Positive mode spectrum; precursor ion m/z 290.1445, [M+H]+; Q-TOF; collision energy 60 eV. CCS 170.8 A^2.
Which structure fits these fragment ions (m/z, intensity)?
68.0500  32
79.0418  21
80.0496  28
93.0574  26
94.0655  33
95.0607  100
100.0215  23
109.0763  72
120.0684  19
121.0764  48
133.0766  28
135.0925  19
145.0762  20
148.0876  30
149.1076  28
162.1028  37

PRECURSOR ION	C14H20N5S+
FRAGMENTS	162.1028 C9H12N3+; 121.0764 C7H9N2+; 109.0763 C6H9N2+; 95.0607 C5H7N2+; 94.0655 C6H8N+
FORMULA	C14H19N5S
SMILES	Cc1cc(C2CCN(c3nc(C4CC4)ns3)CC2)[nH]n1
